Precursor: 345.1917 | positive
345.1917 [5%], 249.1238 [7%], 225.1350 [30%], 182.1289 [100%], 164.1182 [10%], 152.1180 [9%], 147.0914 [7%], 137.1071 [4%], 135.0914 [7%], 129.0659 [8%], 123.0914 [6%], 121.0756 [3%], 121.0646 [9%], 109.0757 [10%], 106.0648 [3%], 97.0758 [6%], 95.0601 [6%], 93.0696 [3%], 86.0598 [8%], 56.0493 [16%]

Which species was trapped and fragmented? [M+H]+
Formula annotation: C18H24N4O3
Groups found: phenol; urea; benzene ring; pyrazole
Proposed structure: Cc1c(C2OCCC2NC(=O)NC(C)c2cccc(O)c2)cnn1C
Instrument: Orbitrap ID-X
Collision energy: merged NCE 15/20/60
